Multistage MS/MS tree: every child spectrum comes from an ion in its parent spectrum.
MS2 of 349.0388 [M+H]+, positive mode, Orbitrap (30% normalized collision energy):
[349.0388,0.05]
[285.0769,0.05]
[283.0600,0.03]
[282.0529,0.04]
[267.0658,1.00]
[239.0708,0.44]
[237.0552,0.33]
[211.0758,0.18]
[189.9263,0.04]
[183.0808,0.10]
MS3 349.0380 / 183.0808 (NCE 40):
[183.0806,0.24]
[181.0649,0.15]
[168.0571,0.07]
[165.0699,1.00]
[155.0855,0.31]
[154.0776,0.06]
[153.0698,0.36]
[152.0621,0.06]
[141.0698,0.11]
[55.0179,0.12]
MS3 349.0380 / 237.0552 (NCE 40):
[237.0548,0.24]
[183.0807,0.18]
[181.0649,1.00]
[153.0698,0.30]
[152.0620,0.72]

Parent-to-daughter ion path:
C16H13O7S+, minus CH4O4S gives C15H9O3+
Formula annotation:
C16H12O7S
Structure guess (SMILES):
COc1ccc(-c2coc3cc(O)ccc3c2=O)cc1S(=O)(=O)O
